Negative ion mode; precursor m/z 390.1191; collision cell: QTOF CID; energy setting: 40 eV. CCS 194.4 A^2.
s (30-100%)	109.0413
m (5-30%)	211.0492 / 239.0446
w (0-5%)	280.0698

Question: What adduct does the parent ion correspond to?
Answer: [M-H]-
Question: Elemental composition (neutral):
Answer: C18H16F3N5O2
Question: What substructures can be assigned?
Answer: amide; pyridine; pyrazole; trifluoromethyl
Question: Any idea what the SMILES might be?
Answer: Cc1nn(-c2ccc(C(F)(F)F)cn2)c(C)c1CC(=O)Nc1ncccc1O
Question: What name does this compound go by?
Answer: 2-{3,5-dimethyl-1-[5-(trifluoromethyl)pyridin-2-yl]-1H-pyrazol-4-yl}-N-(3-hydroxypyridin-2-yl)acetamide
